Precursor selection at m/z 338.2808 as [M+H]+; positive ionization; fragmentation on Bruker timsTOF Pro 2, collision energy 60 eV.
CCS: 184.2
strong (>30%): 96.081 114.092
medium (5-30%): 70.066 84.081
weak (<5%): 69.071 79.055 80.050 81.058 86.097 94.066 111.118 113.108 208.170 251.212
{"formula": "C19H35N3O2", "smiles": "CC(CC1CCCC1)C(=O)NC1CCN(CCN2CCOCC2)C1"}
